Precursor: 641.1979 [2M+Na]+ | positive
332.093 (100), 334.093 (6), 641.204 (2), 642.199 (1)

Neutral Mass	309.1035
Formula	C15H19NO4S
Precursor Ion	C30H38N2NaO8S2+
Instrument	Bruker timsTOF Pro 2
Collision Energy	20 eV
Ccs	237.8
